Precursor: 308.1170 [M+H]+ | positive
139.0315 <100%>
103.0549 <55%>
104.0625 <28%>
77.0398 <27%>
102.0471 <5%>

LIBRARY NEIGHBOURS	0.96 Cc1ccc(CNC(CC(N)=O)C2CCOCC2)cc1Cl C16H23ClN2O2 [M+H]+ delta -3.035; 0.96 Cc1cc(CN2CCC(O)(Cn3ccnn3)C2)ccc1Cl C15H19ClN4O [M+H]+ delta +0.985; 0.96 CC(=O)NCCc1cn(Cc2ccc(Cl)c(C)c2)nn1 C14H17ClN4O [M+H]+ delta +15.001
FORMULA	C15H18ClN3O2
PRECURSOR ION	C15H19ClN3O2+
FRAGMENTS	139.0315 C8H8Cl+; 104.0625 C8H8+; 103.0549 C8H7+
NAME	8-[(4-chloro-2-methylphenyl)methyl]-octahydro-1H-[1,4]diazino[1,2-a]pyrazine-3,4-dione
SMILES	Cc1cc(Cl)ccc1CN1CCN2C(=O)C(=O)NCC2C1
INSTRUMENT	Bruker timsTOF Pro 2
COLLISION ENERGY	60 eV
CCS	177.0
